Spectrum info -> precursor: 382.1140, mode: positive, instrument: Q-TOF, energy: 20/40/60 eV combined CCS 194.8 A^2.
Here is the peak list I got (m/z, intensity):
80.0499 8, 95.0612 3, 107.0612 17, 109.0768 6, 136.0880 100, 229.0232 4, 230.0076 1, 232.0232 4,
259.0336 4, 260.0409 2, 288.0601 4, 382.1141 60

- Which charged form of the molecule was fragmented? [M+H]+
- Suggest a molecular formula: C19H16FN5OS
- Structure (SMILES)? O=c1[nH]c(CN2CCc3cn[nH]c3C2)nc2cc(-c3ccc(F)cc3)sc12
- Library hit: 6-(4-fluorophenyl)-2-({1H,4H,5H,6H,7H-pyrazolo[3,4-c]pyridin-6-yl}methyl)-3H,4H-thieno[3,2-d]pyrimidin-4-one
